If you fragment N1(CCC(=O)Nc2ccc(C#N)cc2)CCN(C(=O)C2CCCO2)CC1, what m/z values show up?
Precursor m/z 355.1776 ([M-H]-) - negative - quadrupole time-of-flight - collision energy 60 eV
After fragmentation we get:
{"x": [171.057,157.039,143.025,117.046], "intensity": [68,95,57,999], "ann": ["C10H7N2O-","C9H5N2O-","C8H3N2O-","C7H5N2-"]}
CCS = 193.4
